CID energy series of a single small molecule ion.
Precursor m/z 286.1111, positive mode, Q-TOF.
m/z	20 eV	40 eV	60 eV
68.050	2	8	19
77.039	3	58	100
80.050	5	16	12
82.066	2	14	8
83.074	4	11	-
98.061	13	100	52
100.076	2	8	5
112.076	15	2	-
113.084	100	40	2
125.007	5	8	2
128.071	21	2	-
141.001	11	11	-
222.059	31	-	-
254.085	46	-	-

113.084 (C6H11NO+) is most intense at low collision energy but is overtaken by 77.039 (C6H5+) at high collision energy.
Adduct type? [M+H]+
Which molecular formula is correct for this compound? C13H19NO4S
Predicted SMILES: COCC1CC(OC)CN1S(=O)(=O)c1ccccc1
